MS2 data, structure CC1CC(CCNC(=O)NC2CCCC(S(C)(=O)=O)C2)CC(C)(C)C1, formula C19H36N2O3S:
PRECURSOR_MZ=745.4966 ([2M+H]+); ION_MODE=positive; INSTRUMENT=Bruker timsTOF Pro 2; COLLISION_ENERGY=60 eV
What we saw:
Mass, intensity
81.001, 0.02
81.070, 0.04
161.063, 0.03
170.191, 0.27
178.090, 1.00
293.259, 0.14
